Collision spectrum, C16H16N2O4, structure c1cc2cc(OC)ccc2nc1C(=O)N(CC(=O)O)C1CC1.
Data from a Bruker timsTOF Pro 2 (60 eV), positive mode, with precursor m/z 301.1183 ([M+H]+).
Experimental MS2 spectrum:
strong (>30%): 115.042 143.037 158.061
medium (5-30%): 77.040 89.039 101.039 103.055 128.050
weak (<5%): 88.031 104.050 114.034 116.027 130.066 131.050
Ion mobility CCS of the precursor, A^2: 166.1
